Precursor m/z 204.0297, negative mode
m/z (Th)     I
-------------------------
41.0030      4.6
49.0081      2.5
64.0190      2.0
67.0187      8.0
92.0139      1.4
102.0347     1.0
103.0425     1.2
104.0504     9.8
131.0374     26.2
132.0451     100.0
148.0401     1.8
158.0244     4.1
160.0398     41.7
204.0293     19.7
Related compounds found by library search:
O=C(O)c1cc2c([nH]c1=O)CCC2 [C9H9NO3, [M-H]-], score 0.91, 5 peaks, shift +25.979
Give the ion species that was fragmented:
[M-H]-
What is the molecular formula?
C10H7NO4
Groups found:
carboxylic acid, pyridine, furan
Inferred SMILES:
O=C(O)c1ccc(-c2ccco2)[nH]c1=O
MS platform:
Orbitrap ID-X, MSn scans merged into one pseudo-MS2
CE:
merged NCE 20/30/40/60
